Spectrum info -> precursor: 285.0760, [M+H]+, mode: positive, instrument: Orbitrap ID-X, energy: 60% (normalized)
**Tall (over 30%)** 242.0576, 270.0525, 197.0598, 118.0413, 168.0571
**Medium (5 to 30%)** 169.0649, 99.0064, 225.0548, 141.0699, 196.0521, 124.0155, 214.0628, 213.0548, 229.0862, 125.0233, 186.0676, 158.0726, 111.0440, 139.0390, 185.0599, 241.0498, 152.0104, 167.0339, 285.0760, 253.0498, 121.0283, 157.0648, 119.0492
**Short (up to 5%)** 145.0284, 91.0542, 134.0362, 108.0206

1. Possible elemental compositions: C16H12O5 (+0.9 ppm), C9H18ClN2O4P (-1.9 ppm), C10H18Cl2N2O3 (-2.5 ppm), C8H16N2O7S (+3.2 ppm), C17H8N4O (-3.8 ppm); 21 CHNOPSFCl formulas within 5 ppm
2. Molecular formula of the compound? C16H12O5
3. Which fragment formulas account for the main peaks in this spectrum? 270.0525 C15H10O5+, 253.0498 C15H9O4+, 242.0576 C14H10O4+, 241.0498 C14H9O4+, 225.0548 C14H9O3+, 145.0284 C9H5O2+, 119.0492 C8H7O+, 118.0413 C8H6O+
4. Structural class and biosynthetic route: Shikimates and Phenylpropanoids; Isoflavonoids
5. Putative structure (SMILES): O=c1c(-c2ccc(O)cc2)coc2cc(O)c(OC)cc12
6. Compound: Glycitein
7. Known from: Pueraria montana, Glycine max and others
